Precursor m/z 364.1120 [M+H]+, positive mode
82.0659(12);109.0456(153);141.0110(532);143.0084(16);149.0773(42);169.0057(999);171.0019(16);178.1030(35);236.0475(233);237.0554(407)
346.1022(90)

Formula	C19H19ClFNO3
Fragments	346.1022 C19H18ClFNO2+, 236.0475 C12H11ClNO2+, 109.0456 C7H6F+
Smiles	c1cc(CN2CCC(O)(Cc3ccc(F)cc3)C2)cc(Cl)c1C(=O)O
Instrument	Bruker timsTOF Pro 2
Collision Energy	40 eV
Ccs	188.6
